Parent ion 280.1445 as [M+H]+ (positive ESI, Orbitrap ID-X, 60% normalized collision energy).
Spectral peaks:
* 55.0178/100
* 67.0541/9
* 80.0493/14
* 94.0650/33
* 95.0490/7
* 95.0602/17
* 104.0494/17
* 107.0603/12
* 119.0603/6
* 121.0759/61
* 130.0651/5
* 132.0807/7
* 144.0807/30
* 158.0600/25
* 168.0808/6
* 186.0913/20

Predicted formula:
C17H17N3O
Q: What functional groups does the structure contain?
ketone, benzene ring, indole, imidazole
Please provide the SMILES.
c12[nH]cnc1CCC(C(=O)c1cn(C)c3ccccc13)C2
Name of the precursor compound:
Ramosetron
